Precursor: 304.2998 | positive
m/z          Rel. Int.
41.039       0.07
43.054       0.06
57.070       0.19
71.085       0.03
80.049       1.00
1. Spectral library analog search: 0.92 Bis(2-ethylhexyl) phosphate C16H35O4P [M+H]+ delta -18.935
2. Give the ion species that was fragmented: [M]+
3. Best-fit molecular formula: C21H38N+
4. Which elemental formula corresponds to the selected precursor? C21H38N+
5. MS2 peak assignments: 80.049 C5H6N+, 71.085 C5H11+, 57.070 C4H9+, 43.054 C3H7+, 41.039 C3H5+
6. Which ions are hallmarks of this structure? 57.070 = butyl cation
7. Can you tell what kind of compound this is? Pyridinium derivatives
8. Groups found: pyridine; long alkyl chain
9. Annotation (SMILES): C(CCCCCCCCCCCCCC)C[n+]1ccccc1
10. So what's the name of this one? Cetylpyridinium
11. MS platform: Orbitrap ID-X
12. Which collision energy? NCE 60
